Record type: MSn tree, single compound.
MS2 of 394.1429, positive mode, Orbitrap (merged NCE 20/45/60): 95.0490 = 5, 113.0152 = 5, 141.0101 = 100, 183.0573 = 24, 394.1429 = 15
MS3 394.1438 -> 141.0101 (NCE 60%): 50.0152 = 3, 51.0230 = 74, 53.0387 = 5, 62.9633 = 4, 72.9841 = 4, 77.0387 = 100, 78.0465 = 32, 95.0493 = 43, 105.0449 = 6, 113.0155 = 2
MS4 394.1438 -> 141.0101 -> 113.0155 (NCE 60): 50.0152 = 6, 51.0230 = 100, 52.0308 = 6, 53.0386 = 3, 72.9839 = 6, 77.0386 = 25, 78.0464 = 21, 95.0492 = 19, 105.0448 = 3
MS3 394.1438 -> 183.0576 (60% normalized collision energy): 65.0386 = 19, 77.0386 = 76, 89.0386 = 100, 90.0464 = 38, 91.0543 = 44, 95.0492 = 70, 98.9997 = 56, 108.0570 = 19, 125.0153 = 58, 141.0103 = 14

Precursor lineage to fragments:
C21H21ClN5O+ -(C14H15N5)-> C7H6ClO+ -(CO)-> C6H6Cl+
C21H21ClN5O+ -(C11H9N5)-> C10H12ClO+
Question: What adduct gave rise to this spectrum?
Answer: [M+H]+
Question: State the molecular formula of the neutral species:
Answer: C21H20ClN5O
Question: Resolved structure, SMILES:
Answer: CC(C)Oc1cc(Cl)ccc1CNc1cc(-c2ccccc2)nc2ncnn12
